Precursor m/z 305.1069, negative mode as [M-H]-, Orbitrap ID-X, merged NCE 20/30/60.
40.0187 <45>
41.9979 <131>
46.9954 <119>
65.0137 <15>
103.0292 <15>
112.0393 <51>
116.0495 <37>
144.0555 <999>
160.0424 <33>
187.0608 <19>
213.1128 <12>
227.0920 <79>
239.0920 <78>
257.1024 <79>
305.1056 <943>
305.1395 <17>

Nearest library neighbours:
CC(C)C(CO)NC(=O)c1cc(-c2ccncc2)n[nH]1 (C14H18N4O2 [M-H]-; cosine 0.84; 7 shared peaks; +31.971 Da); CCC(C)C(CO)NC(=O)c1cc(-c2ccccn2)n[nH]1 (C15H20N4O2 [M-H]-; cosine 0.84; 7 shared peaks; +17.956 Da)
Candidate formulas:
C11H16F2N4O4 (+0.7 ppm), C8H21Cl2FN6O (+1.3 ppm), C14H18N4O2S (-2.8 ppm), C14H15FN4O3 (+4.4 ppm); 22 CHNOPSFCl formulas within 5 ppm
Top-ranked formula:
C14H18N4O2S
Best-matching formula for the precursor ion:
C14H17N4O2S-
Name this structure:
N-)1-hydroxy-4-(methylsulfanyl)butan-2-yl(-3-(pyridin-2-yl)-1H-pyrazole-5-carboxamide
Assigned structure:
CSCCC(CO)NC(=O)c1cc(-c2ccccn2)n[nH]1
